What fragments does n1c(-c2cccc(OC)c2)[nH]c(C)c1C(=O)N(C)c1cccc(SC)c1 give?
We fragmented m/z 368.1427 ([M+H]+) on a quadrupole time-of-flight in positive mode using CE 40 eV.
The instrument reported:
160.076=119
187.087=24
200.058=60
215.082=1000
CCS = 187.5
